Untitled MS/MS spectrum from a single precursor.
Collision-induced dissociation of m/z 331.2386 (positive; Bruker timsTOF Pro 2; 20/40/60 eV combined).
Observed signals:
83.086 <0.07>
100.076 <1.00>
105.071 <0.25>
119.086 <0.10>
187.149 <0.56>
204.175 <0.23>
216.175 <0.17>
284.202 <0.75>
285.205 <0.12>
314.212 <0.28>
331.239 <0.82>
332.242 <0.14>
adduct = [M+H]+
neutral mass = 330.2307
precursor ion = C20H31N2O2+
formula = C20H30N2O2
smiles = NC1(C(=O)NCCc2ccc(C3CCCCC3)cc2)CCOCC1
